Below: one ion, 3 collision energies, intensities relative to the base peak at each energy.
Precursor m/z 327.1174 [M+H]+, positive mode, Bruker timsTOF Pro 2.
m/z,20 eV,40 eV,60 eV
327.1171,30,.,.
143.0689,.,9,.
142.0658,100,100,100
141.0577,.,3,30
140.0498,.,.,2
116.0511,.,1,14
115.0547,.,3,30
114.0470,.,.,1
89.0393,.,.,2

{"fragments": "142.0658 C10H8N+, 141.0577 C10H7N+", "formula": "C18H18N2O2S", "smiles": "c1ccc2cccnc2c1CNS(=O)(=O)c1ccc(C)cc1C"}
